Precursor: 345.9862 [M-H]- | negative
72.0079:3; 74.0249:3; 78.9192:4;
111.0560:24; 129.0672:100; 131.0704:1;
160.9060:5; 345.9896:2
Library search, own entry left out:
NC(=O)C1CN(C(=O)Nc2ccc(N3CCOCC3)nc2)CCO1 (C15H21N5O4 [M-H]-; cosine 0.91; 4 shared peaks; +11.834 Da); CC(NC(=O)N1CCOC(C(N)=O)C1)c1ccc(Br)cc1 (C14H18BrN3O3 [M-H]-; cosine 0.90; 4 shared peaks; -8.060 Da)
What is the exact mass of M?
346.9939
So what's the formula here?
C11H14BrN3O3S
Major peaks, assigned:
160.9060 C4H2BrS-; 129.0672 C5H9N2O2-; 111.0560 C5H7N2O-; 78.9192 Br-; 72.0079 C2H2NO2-
Substructure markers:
78.9192 = bromide
Connectivity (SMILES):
NC(=O)C1CN(C(=O)NCc2cc(Br)cs2)CCO1
MS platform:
Bruker timsTOF Pro 2
Collision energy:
20/40/60 eV combined
CCS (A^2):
169.7
